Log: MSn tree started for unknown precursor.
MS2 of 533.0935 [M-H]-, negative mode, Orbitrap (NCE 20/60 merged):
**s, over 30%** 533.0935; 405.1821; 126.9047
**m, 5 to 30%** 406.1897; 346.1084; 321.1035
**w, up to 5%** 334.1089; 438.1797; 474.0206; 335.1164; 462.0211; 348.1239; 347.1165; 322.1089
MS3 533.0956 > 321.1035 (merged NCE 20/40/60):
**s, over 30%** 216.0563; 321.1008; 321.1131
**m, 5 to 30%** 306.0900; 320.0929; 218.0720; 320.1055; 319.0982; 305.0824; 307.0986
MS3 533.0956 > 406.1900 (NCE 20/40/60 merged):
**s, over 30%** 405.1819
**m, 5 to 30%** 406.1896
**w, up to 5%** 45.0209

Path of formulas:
C25H22IN6- -(C5H11IN)-> C20H11N5-
C25H22IN6- -(I)-> C25H22N6-
Formula: C25H23IN6
Smiles: CN1CCN(c2ccc3nc(-c4ccc5nc(-c6ccccc6I)[nH]c5c4)[nH]c3c2)CC1
Name: ortho-iodoHoechst 33258
